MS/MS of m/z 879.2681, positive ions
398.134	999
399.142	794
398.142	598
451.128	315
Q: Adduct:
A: [2M+Na]+
Q: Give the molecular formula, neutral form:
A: C22H24N2O5S
Q: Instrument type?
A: Bruker timsTOF Pro 2
Q: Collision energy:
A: 60 eV
Q: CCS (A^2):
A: 272.2
